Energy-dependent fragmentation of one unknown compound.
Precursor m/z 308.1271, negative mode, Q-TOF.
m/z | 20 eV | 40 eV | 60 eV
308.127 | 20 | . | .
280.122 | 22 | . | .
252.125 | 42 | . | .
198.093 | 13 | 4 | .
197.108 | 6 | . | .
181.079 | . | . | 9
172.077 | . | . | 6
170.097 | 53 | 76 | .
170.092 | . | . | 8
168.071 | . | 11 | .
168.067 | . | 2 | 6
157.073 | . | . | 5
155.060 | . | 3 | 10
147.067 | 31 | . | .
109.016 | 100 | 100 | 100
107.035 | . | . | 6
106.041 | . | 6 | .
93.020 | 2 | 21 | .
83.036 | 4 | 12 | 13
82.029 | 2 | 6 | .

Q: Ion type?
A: [M-H]-
Q: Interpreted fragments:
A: 168.071 C11H8N2-, 109.016 C3HN4O-, 93.020 C3HN4-, 83.036 C2H3N4-
Q: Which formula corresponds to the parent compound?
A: C15H15N7O
Q: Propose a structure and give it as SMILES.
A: Cc1ccc(-n2nnc(C(=O)Nc3nnc[nH]3)c2C2CC2)cc1
